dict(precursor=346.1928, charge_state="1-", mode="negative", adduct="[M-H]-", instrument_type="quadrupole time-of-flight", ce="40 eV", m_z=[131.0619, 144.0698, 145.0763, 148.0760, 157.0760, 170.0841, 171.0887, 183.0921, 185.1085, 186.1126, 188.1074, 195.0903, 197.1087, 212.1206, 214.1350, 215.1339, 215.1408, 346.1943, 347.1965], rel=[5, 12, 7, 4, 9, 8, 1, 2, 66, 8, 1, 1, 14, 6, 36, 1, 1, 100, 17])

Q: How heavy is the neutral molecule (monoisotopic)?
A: 347.1998
Q: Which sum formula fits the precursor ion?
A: C22H24N3O-
Q: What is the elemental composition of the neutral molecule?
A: C22H25N3O
Q: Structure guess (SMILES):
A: Cc1ccc2[nH]c(C3CCCN(C(=O)c4c(C)cccc4C)C3)nc2c1
Q: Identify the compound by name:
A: 2-[1-(2,6-dimethylbenzoyl)piperidin-3-yl]-5-methyl-1H-1,3-benzodiazole
